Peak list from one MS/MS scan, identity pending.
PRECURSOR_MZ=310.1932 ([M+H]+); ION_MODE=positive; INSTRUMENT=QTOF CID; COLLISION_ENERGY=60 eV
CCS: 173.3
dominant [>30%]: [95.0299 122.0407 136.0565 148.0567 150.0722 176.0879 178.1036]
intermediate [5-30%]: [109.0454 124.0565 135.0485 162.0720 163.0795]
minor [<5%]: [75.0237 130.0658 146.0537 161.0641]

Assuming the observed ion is [M+H]+, M is 310.1932 - 1.0073 = 309.1859 Da.
A 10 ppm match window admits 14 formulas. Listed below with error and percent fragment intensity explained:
C16H24FN3O2 +2.2 ppm, 100%
C9H21F2N9O +7.2 ppm, 28%
C11H27N5O3S +8.0 ppm, 83%
C13H28FN3O2S -8.7 ppm, 5%
C11H22F3N7 -9.6 ppm, 8%
For C16H24FN3O2, m/z 95.0299 corresponds to C6H4F+; C11H27N5O3S offers no such fragment.
Formula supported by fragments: C16H24FN3O2, +2.2 ppm, RDBE 6.
Consistent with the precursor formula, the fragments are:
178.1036 C11H13FN+, loss of C5H12N2O2
176.0879 C11H11FN+, loss of C5H14N2O2
150.0722 C9H9FN+, loss of C7H16N2O2
148.0567 C9H7FN+, loss of C7H18N2O2
136.0565 C8H7FN+, loss of C8H18N2O2
135.0485 C8H6FN+, loss of C8H19N2O2
124.0565 C7H7FN+, loss of C9H18N2O2
122.0407 C7H5FN+, loss of C9H20N2O2
95.0299 C6H4F+, loss of C10H21N3O2
These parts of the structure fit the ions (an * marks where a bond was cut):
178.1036 *C1CCCN(c2cccc(F)c2)C1
176.0879 *C1CCCN(c2cccc(F)c2)C1
95.0299 *c1cccc(F)c1
ID: CCC(CO)NC(=O)NC1CCCN(c2cccc(F)c2)C1  FORMULA: C16H24FN3O2
Stereochemistry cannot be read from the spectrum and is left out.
